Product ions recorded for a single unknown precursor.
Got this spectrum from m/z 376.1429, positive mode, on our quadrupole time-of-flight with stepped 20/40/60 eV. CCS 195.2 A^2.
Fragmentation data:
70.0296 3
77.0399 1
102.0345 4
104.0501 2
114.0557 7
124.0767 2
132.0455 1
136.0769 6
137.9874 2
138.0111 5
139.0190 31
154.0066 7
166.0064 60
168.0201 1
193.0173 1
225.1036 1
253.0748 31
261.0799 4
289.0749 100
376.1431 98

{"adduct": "[M+H]+", "formula": "C19H22ClN3O3", "smiles": "O=C(c1ccc(NCc2noc3c2CCCC3)cc1Cl)N1CCOCC1"}
